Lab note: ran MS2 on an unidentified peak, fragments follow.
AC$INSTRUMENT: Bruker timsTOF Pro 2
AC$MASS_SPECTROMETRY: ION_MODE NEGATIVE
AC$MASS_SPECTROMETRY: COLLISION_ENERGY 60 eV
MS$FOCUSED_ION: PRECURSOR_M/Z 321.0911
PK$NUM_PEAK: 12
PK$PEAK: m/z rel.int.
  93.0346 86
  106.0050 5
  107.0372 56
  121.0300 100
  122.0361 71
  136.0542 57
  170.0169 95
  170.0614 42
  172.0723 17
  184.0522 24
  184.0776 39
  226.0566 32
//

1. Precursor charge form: [M-H]-
2. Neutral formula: C15H18N2O4S
3. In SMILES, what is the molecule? COc1cc(CNc2ccc(S(N)(=O)=O)cc2)cc(OC)c1
